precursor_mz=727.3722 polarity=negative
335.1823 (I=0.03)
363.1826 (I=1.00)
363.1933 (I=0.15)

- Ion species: [2M-H]-
- Monoisotopic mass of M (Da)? 364.1899
- Formula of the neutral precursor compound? C21H24N4O2
- MS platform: Bruker timsTOF Pro 2
- Collision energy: 20 eV
- CCS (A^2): 272.8
